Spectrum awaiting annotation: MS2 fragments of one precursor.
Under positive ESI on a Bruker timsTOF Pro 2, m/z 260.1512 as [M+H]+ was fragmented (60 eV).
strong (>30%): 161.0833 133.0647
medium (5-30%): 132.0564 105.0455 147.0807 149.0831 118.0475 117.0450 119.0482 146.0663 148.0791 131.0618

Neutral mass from [M+H]+: 260.1512 - 1.0073 = 259.1439 Da.
Considering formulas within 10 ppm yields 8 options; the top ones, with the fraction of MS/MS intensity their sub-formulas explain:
C10H18FN5O2 -2.0 ppm, 10%
C13H17N5O +2.4 ppm, 89%
C11H22N3O2P -4.0 ppm, 39%
C12H22ClN3O -4.7 ppm, 39%
C12H21NO5 +7.5 ppm, 39%
m/z 117.0450 is explained by C13H17N5O as C7H5N2+; no subformula of C12H21NO5 matches it.
Fragment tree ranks C13H17N5O first (+2.4 ppm, RDBE 8).
Explained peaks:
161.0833 C8H9N4+, loss of C5H9NO
149.0831 C7H9N4+, loss of C6H9NO
132.0564 C7H6N3+, loss of C6H12N2O
117.0450 C7H5N2+, loss of C6H13N3O
It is 1,6-dimethyl-4-{1-methyl-1H-pyrazolo[3,4-b]pyridin-4-yl}piperazin-2-one, C13H17N5O; SMILES string CC1CN(c2ccnc3c2cnn3C)CC(=O)N1C.
